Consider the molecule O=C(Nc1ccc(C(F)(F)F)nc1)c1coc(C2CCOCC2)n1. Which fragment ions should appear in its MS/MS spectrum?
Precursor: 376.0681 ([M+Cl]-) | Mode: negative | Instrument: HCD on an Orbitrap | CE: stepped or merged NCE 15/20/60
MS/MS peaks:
[340.091, 100] C15H13F3N3O3-|[330.074, 44]|[199.036, 14]|[41.998, 12] CNO-|[187.012, 9]|[86.024, 9]|[152.071, 7] C8H10NO2-|[200.043, 6]|[161.033, 6] C6H4F3N2-|[116.035, 5]|[134.006, 5]|[283.093, 4]|[135.010, 3]|[44.998, 3]|[312.096, 3] C14H13F3N3O2-
